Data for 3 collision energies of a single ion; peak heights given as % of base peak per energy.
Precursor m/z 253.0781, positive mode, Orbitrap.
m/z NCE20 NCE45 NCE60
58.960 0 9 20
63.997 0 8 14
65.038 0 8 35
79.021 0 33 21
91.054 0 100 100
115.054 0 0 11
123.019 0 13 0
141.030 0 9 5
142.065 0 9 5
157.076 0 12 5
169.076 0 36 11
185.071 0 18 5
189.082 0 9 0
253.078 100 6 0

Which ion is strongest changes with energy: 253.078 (C12H11F2N2O2+) at the low end, 91.054 (C7H7+) at the high end.
Which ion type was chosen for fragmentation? [M+H]+. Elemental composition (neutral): C12H10F2N2O2. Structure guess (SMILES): c1ccc(C)c(-n2ncc(C(=O)O)c2C(F)F)c1.
